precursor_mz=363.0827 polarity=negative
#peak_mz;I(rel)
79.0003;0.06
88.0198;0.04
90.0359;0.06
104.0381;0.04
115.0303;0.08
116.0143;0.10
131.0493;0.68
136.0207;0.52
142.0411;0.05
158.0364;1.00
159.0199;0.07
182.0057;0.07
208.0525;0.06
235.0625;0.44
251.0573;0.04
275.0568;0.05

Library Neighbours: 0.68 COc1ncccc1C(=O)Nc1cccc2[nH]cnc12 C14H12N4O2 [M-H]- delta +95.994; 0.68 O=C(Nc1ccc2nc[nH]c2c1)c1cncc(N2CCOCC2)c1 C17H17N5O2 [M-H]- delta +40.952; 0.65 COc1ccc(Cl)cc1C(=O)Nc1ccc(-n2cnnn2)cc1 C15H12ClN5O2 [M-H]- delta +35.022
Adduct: [M-H]-
Neutral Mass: 364.0896
Candidate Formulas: C13H20ClF3O6 (-0.2 ppm), C15H11F3N6O2 (+1.1 ppm), C9H22ClN4O7P (-4.1 ppm), C18H10F2N6O (+4.3 ppm), C19H18ClFO4 (+6.1 ppm); 139 CHNOPSFCl formulas within 10 ppm
Formula: C15H11F3N6O2
Precursor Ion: C15H10F3N6O2-
Fragments: 182.0057 C8H2F2NO2-, 136.0207 C7H3FNO-, 116.0143 C7H2NO-
Smiles: N(C(=O)c1cccnc1OCC(F)(F)F)c1cccc(-n2cnnn2)c1
Instrument: Bruker timsTOF Pro 2
Collision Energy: 40 eV
Ccs: 180.1
